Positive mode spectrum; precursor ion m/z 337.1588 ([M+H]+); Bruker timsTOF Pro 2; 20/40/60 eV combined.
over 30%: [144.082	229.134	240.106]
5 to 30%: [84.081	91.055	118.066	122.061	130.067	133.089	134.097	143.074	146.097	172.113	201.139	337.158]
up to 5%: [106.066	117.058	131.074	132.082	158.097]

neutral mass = 336.1508
diagnostic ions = 91.055 = benzyl/tropylium
formula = C17H24N2O3S
groups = lactam, aniline nitrogen, benzene ring
smiles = CC(C)S(=O)(=O)Cc1cccc(NC2CCN(C3CC3)C2=O)c1
